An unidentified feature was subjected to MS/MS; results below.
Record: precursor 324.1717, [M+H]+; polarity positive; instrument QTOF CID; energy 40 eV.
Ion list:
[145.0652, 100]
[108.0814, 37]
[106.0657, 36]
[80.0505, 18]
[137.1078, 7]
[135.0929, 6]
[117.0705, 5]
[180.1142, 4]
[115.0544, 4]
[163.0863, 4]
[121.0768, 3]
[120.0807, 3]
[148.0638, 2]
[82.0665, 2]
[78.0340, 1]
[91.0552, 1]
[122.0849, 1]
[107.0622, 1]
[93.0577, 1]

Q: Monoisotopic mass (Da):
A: 323.1634
Q: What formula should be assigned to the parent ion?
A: C19H22N3O2+
Q: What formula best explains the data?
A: C19H21N3O2
Q: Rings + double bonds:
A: 11
Q: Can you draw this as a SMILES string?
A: Cc1c(CNC(=O)N(C)C(C)c2cccnc2)oc2ccccc12
